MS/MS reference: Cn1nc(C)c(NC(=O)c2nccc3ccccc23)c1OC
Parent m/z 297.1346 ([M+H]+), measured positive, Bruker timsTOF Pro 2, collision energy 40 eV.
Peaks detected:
STRONG, >30% | 128.0500, 130.0657, 168.0773
MEDIUM, 5-30% | 136.0511, 144.0805, 153.0539, 221.0717, 264.1014, 279.1246
WEAK, <5% | 156.0448, 193.0760, 223.0748
Collision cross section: 172.2
